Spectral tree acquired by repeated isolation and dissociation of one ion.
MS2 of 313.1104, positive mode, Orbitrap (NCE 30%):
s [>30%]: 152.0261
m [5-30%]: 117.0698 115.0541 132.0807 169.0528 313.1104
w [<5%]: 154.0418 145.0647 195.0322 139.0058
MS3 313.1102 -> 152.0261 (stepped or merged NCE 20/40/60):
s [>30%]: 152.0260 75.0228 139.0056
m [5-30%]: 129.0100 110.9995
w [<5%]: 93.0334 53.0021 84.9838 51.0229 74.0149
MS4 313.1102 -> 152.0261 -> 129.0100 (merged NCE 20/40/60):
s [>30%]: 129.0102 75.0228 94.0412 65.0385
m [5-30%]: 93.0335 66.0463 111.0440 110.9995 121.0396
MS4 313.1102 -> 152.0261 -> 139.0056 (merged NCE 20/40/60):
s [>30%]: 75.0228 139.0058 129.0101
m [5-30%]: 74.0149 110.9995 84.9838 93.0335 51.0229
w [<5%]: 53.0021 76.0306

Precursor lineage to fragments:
C18H18ClN2O+ -(C10H11NO)-> C8H7ClN+
Question: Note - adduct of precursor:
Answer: [M+H]+
Question: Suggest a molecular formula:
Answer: C18H17ClN2O
Question: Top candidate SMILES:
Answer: c1(C(C)=NNC(=O)C2CC2c2ccccc2)ccccc1Cl
